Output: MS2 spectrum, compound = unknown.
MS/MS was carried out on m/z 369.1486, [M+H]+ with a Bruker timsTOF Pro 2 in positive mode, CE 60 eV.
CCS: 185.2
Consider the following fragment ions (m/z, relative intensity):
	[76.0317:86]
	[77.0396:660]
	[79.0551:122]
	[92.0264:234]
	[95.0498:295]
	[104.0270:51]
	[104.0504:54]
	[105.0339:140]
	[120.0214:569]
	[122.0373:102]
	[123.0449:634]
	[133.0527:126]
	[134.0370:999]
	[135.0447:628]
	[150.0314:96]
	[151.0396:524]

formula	C17H24N2O5S
groups	amide, methoxy, sulfonamide, benzene ring, morpholine
smiles	CCN(CC)S(=O)(=O)c1ccc(OC)c(C(=O)N2C3COCC2C3)c1
